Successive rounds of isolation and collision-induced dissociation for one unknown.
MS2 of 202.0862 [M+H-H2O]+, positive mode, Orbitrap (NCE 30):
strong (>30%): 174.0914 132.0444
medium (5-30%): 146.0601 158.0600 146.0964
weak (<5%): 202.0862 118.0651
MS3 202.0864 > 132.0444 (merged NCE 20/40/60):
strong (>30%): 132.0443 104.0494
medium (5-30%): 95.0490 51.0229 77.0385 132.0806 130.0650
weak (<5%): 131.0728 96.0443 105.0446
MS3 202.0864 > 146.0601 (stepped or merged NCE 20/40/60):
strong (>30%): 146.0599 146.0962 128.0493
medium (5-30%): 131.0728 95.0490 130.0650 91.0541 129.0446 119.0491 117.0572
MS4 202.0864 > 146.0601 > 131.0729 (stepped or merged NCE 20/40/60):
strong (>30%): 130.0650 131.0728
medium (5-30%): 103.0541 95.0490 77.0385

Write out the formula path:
C12H12NO2+ -(C4H6O)-> C8H6NO+
C12H12NO2+ -(C3H4O)-> C9H8NO+
FORMULA: C12H13NO3
SMILES: O=C(O)CCC1Cc2ccccc2NC1=O
